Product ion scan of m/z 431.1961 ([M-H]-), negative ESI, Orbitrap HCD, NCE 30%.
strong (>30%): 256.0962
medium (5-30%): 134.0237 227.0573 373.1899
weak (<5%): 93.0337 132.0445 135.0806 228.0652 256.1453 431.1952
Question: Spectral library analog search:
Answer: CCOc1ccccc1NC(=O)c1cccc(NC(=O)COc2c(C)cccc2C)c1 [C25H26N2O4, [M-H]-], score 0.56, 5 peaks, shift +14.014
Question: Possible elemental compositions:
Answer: C20H39Cl2FO2S (+0.4 ppm), C18H32N4O6S (-2.0 ppm), C23H38Cl2OS (+3.1 ppm), C26H28N2O4 (-3.5 ppm), C12H30F2N10OS2 (+4.7 ppm); 70 CHNOPSFCl formulas within 5 ppm
Question: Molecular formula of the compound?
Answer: C26H28N2O4
Question: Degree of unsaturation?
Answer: 14
Question: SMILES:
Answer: CCOc1ccccc1NC(=O)c1ccc(OCC(=O)Nc2ccccc2C(C)C)cc1
